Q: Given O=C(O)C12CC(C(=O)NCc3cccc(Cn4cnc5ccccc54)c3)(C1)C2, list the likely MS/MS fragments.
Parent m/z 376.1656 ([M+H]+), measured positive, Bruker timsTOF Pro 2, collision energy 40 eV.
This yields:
77.039 6 C6H5+
83.049 10 C5H7O+
91.054 6 C7H7+
111.044 9 C6H7O2+
118.065 4 C8H8N+
120.081 27 C8H10N+
121.065 100
139.040 4 C7H7O3+
155.082 4
167.085 5
221.108 14 C15H13N2+
258.113 14 C15H16NO3+
